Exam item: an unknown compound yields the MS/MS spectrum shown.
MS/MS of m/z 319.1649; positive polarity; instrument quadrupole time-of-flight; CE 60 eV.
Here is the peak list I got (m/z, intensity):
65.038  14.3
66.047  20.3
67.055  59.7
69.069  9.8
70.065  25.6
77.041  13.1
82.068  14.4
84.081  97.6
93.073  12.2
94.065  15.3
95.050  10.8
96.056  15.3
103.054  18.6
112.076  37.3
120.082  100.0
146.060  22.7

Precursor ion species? [M+H]+
Which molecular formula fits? C17H22N2O4
Functional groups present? ester; amide; lactam; methoxy; benzene ring
Output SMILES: COC(=O)C(C)c1ccc(NC(=O)C2CCCCC(=O)N2)cc1
